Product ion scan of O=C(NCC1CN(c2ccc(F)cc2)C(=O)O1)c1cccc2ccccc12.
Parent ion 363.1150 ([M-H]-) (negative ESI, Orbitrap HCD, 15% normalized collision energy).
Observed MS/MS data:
S above 30% of base peak: 110.0406 [C6H5FN-],319.1252 [C20H16FN2O-] | M 5-30%: 170.0605 [C11H8NO-]
